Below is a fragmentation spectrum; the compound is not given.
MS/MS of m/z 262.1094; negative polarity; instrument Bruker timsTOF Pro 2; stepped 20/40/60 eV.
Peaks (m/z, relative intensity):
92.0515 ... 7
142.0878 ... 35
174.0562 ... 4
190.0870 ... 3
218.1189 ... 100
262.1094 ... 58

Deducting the [M-H]- adduct from the precursor gives 262.1094 + 1.0073 = 263.1167 Da.
Note: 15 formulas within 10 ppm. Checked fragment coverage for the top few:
C7H17N7O2S +0.9 ppm, 100%
C14H17NO4 +3.5 ppm, 100%
C9H18ClN5O2 +6.7 ppm, 100%
C8H18N5O3P +7.4 ppm, 100%
Parsimony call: C14H17NO4 (+3.5 ppm, RDBE 7) beats C7H17N7O2S, which covers the fragments equally but needs more heteroatom kinds.
Given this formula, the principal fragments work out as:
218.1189 C13H16NO2-, loss of carbon dioxide (CO2)
190.0870 C11H12NO2-, loss of C3H4O2
174.0562 C10H8NO2-, loss of C4H8O2
142.0878 C7H12NO2-, loss of C7H4O2
92.0515 C6H6N-, loss of C8H10O4
Fragmentation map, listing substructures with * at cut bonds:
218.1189 *c1cccc(NC(=O)C2(COC)CCC2)c1
142.0878 *NC(=O)C1(COC)CCC1
92.0515 *Nc1cccc(*)c1
Answer: C14H17NO4, COCC1(C(=O)Nc2cccc(C(=O)O)c2)CCC1
